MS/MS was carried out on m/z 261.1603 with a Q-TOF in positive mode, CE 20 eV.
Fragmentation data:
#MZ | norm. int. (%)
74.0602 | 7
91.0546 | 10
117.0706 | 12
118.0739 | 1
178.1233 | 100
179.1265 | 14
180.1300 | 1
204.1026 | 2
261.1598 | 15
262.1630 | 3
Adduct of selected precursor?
[M+H]+
Candidate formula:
C15H20N2O2
Proposed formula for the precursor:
C15H21N2O2+
MS2 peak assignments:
178.1233 C11H16NO+, 117.0706 C9H9+, 91.0546 C7H7+, 74.0602 C3H8NO+
Compute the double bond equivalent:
7
Best-matching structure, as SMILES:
C=CCNC(=O)N1CCOC(Cc2ccccc2)C1
